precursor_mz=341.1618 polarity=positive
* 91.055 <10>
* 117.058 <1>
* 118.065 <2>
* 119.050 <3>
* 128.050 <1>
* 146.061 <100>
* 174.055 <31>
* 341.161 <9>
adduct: [M+H]+
candidate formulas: C12H26Cl2N6O (0.0 ppm), C15H27ClF2N2S (-1.9 ppm), C18H20N4O3 (+2.9 ppm), C15H22ClFN6 (-9.8 ppm); 48 CHNOPSFCl formulas within 10 ppm
formula: C18H20N4O3
precursor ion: C18H21N4O3+
fragments: 174.055 C10H8NO2+, 146.061 C9H8NO+, 91.055 C7H7+
diagnostic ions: 91.055 = benzyl/tropylium
smiles: O=C1c2ccccc2CN1CC(=O)NC1CCCC1Oc1cn[nH]c1
instrument: Bruker timsTOF Pro 2
collision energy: stepped 20/40/60 eV
ccs: 179.4
